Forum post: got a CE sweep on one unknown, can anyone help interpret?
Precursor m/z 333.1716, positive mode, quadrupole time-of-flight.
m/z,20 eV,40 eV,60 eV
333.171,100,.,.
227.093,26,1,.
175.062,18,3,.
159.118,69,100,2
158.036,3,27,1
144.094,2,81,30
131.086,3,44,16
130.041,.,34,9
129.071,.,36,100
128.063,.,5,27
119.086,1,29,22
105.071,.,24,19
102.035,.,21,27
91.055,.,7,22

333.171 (C20H21N4O+) is most intense at low collision energy but is overtaken by 129.071 (C10H9+) at high collision energy.
Q: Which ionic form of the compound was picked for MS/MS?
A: [M+H]+
Q: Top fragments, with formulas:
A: 227.093 C12H11N4O+; 175.062 C8H7N4O+; 159.118 C12H15+; 158.036 C8H4N3O+; 144.094 C11H12+; 131.086 C10H11+; 130.041 C7H4N3+; 129.071 C10H9+
Q: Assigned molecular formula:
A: C20H20N4O
Q: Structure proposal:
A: Cc1cccc(C2CCCN2C(=O)c2nnc3ccccc3n2)c1C
